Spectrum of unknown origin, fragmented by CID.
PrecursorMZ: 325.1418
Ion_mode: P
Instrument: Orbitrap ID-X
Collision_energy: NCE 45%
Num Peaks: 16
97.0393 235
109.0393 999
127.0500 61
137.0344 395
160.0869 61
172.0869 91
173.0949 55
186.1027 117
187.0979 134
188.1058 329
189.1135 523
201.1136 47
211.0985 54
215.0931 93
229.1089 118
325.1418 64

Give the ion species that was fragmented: [M+H]+. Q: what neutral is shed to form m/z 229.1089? C4H4N2O. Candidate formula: C16H16N6O2. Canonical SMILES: Cn1cc(-c2cc(CNC(=O)Cn3ncccc3=O)ccn2)cn1.
